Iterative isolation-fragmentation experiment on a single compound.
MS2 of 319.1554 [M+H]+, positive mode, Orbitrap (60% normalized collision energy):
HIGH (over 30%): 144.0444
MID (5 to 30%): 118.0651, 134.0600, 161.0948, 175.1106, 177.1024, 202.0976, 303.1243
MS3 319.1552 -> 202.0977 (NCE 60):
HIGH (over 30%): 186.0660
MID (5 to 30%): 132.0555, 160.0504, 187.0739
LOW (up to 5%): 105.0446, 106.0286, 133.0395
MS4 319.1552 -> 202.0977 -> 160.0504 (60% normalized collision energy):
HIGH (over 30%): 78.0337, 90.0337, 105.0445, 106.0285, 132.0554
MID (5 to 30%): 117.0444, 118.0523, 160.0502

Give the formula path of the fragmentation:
C19H19N4O+ -(C8H7N)-> C11H12N3O+ -(C3H6)-> C8H6N3O+
Which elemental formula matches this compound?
C19H18N4O
Proposed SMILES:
CC(C)c1nc2ccc(NC(=O)c3cccc4[nH]ccc34)cc2[nH]1
Putative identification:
EiM08-38465
